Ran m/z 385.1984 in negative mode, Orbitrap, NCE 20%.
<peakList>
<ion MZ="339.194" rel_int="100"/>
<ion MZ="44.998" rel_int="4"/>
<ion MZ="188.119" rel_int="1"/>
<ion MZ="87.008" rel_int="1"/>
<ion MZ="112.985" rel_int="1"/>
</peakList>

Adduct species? [M+HCOO]-. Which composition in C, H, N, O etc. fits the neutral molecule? C18H24N6O. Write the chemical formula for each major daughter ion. 339.194 C18H23N6O-. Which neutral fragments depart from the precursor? CH2O2 (formic acid from the adduct) to 339.194. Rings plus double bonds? 10. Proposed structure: CCC(C)n1ncc2c(C(=O)Nc3c(C)nn(C)c3C)cc(C)nc21.
